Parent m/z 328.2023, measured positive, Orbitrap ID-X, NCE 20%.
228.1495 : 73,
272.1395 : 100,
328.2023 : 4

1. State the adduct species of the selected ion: [M+H]+
2. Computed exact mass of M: 327.1947
3. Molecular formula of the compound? C19H25N3O2
4. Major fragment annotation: 272.1395 C15H18N3O2+, 228.1495 C14H18N3+
5. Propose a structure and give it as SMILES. CC(C)(C)OC(=O)N1CCCC(c2ncc(-c3ccccc3)[nH]2)C1
